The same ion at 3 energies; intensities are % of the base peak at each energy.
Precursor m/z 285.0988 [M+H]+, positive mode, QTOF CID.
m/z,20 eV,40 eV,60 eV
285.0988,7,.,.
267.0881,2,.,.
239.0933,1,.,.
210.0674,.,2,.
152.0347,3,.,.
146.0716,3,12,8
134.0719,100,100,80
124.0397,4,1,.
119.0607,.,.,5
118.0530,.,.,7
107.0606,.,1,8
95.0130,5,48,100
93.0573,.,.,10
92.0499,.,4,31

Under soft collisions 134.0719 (C7H8N3+) leads; under hard collisions 95.0130 (C5H3O2+) leads.
- Which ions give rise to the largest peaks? 146.0716 C8H8N3+; 134.0719 C7H8N3+; 95.0130 C5H3O2+
- Molecular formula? C14H12N4O3
- SMILES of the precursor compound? O=C(CNC(=O)c1ccoc1)Nc1nc2ccccc2[nH]1
